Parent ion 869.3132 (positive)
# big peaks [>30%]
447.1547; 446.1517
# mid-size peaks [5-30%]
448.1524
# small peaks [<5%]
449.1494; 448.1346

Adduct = [2M+Na]+
Formula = C23H25N3O3S
Precursor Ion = C46H50N6NaO6S2+
Rdbe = 13
Instrument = Bruker timsTOF Pro 2
Collision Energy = 20/40/60 eV combined
Ccs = 286.1
